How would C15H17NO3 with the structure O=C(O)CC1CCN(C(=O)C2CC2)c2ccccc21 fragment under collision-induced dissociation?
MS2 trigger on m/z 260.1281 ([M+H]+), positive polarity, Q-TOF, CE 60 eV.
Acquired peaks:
Peak m/z|Abundance|ion
69.0351|6.7|C4H5O+
77.0395|14.2|C6H5+
79.0548|6.0|C6H7+
91.0546|8.9|C7H7+
93.0574|5.1|C6H7N+
103.0548|9.9|C8H7+
105.0706|12.6|C8H9+
106.0655|11.0|C7H8N+
115.0546|35.2|C9H7+
117.0579|80.1|C8H7N+
128.0503|5.6|C9H6N+
130.0657|90.1|C9H8N+
132.0814|100.0|C9H10N+
143.0737|5.6|C10H9N+
144.0808|6.4|C10H10N+
156.0817|10.8|C11H10N+
